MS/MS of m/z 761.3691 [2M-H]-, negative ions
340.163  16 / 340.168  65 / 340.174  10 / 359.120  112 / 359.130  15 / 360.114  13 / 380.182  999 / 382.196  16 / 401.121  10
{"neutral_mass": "381.1889", "formula": "C17H22F3N7", "precursor_ion": "C34H43F6N14-", "rdbe": "9", "instrument": "Bruker timsTOF Pro 2", "collision_energy": "20 eV", "ccs": "266.2"}
